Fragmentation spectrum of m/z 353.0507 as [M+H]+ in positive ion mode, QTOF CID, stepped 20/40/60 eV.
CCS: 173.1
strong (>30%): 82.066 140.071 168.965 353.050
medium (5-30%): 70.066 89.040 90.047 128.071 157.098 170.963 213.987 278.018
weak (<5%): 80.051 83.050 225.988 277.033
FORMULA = C15H17BrN2O3
SMILES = O=C1COC2(CCN(C(=O)Cc3ccccc3Br)CC2)N1
